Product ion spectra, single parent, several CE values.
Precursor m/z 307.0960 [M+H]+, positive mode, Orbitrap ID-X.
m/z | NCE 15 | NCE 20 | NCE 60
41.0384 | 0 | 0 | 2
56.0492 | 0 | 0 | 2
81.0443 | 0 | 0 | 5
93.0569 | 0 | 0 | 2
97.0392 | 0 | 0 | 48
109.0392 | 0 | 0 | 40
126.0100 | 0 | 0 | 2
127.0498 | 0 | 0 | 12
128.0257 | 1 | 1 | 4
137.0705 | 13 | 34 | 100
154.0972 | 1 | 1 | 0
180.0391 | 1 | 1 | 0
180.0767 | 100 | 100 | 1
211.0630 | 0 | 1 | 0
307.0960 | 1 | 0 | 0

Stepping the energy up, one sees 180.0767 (C8H10N3O2+) lose its lead to 137.0705 (C7H9N2O+).
1. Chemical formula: C14H15ClN4O2
2. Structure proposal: O=c1cccnn1CCCNC(=O)Nc1ccc(Cl)cc1
